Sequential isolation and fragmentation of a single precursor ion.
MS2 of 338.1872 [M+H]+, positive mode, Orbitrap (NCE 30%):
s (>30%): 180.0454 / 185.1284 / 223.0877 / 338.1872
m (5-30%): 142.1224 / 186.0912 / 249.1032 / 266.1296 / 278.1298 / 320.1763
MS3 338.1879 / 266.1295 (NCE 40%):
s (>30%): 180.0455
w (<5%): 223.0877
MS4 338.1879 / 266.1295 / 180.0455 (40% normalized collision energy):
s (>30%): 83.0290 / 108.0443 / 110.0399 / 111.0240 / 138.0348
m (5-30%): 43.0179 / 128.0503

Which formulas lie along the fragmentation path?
C17H25FN3O3+, minus C4H8O gives C13H17FN3O2+, minus C4H10N2 gives C9H7FNO2+
1. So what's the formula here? C17H24FN3O3
2. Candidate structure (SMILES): CCC(CO)N1CCN(C(=O)c2cc(NC(C)=O)ccc2F)CC1
